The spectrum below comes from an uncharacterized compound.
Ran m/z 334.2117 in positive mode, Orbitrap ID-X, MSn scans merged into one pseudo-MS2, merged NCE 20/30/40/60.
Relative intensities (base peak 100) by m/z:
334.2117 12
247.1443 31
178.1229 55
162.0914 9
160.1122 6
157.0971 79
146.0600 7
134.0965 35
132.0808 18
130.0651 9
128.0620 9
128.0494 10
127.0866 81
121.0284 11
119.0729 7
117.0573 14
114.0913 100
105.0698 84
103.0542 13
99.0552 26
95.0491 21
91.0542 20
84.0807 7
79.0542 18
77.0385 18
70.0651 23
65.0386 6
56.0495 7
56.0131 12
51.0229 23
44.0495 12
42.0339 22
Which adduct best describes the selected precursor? [M+H]+. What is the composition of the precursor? C18H28N3O3+. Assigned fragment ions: 247.1443 C14H19N2O2+, 178.1229 C11H16NO+, 157.0971 C7H13N2O2+, 134.0965 C9H12N+, 127.0866 C6H11N2O+, 114.0913 C6H12NO+, 105.0698 C8H9+, 99.0552 C4H7N2O+. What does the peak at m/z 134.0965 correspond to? C9H12N+. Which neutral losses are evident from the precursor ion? C4H9NO (morpholine) to 247.1443. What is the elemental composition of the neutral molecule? C18H27N3O3. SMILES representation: O=C(NCCN1CCOCC1)N1CCCOC(c2ccccc2)C1.
